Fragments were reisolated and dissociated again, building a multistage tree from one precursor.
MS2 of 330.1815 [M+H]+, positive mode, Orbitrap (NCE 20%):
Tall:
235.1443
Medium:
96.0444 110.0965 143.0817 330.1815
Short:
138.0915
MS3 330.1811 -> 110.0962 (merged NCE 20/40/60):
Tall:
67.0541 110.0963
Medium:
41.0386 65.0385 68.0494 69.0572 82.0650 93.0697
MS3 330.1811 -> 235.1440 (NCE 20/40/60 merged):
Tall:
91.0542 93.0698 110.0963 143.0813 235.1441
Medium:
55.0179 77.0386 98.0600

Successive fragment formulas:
C18H24N3O3+ -(C11H12N2O3)-> C7H12N+
C18H24N3O3+ -(C5H5NO)-> C13H19N2O2+
Question: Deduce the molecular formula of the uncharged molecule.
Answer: C18H23N3O3
Question: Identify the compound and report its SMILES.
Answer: O=C1CCC(C(=O)N2C3CCC2CC(Oc2ccccn2)C3)CN1
